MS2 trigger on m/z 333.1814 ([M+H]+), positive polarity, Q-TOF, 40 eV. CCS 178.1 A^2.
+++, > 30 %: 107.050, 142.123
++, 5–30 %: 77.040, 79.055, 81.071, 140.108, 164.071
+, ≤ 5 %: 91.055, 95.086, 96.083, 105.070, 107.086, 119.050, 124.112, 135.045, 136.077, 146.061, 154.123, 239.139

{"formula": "C18H24N2O4", "smiles": "O=C(COc1ccccc1)NCC(=O)N1CCCC2(CCOC2)C1", "name": "N-(2-{2-oxa-7-azaspiro[4.5]decan-7-yl}-2-oxoethyl)-2-phenoxyacetamide"}
